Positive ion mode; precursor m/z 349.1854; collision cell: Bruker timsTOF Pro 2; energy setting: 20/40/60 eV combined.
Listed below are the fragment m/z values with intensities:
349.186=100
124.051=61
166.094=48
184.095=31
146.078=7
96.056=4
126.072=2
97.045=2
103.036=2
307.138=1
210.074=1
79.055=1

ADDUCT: [M+H]+
FORMULA: C15H23F3N4O2
SMILES: N(C(=O)N1CCCC(O)(C(F)(F)F)CC1)c1cc(C)n(C(C)C)n1
